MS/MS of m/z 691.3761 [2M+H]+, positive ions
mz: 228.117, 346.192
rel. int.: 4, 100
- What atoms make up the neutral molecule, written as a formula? C22H23N3O
- Top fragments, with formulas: 346.192 C22H24N3O+
- Which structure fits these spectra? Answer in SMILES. Cc1ccccc1C1CC(N(C(=O)c2cnc3cc[nH]c3c2)C2CC2)C1
- Instrument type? Bruker timsTOF Pro 2
- Collision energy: 40 eV
- Collision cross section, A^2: 263.2
